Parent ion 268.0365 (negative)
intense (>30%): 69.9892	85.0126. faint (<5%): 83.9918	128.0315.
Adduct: [M-H]-
Neutral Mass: 269.0434
Formula: C11H9F2N3OS
Smiles: CCc1nnsc1C(=O)Nc1ccc(F)c(F)c1
Instrument: Bruker timsTOF Pro 2
Collision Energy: 60 eV
Ccs: 153.0
